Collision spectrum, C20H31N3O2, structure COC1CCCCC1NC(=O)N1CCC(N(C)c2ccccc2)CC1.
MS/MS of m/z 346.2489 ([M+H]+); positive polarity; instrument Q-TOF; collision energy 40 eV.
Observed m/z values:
# >30%
84.081, 189.103
# 5-30%
108.081, 110.060, 132.081, 146.097, 172.113
# <5%
81.071, 88.040, 131.074, 133.088, 134.060, 207.149, 217.134
